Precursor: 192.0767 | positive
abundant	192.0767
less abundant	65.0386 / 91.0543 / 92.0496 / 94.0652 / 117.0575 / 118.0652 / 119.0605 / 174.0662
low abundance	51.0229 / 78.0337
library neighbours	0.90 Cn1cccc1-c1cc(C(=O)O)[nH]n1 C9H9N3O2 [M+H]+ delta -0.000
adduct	[M+H]+
formula	C9H9N3O2
precursor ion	C9H10N3O2+
fragments	174.0662 C9H8N3O+, 78.0337 C5H4N+, 65.0386 C5H5+, 51.0229 C4H3+
smiles	c1cc(-c2cc(C(=O)O)[nH]n2)cn1C
instrument	Orbitrap ID-X
collision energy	merged NCE 15/20/45/60
